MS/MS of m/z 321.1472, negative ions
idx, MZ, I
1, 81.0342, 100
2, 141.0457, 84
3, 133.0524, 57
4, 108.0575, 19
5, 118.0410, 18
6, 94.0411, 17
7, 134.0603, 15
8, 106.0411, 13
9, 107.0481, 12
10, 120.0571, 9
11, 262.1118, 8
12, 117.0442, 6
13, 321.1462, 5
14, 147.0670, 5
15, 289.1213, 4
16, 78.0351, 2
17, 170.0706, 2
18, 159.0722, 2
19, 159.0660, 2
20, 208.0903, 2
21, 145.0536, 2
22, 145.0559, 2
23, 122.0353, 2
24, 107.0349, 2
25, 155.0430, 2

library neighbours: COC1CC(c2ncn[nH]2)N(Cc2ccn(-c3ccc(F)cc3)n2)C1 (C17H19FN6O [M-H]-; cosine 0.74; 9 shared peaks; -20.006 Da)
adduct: [M-H]-
candidate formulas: C17H18N6O (+0.8 ppm), C16H23ClN4O (-4.9 ppm), C16H22N2O5 (+5.0 ppm); 39 CHNOPSFCl formulas within 10 ppm
formula: C17H18N6O
fragments: 141.0457 C9H5N2-, 133.0524 C6H5N4-, 118.0410 C6H4N3-, 108.0575 C5H6N3-, 81.0342 C5H5O-
smiles: COC1CC(c2ncn[nH]2)N(Cc2cn3ccccc3c2C#N)C1
name: 2-{[(2S,4R)-4-methoxy-2-(1H-1,2,4-triazol-5-yl)pyrrolidin-1-yl]methyl}indolizine-1-carbonitrile
instrument: Bruker timsTOF Pro 2
collision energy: 40 eV
ccs: 178.5
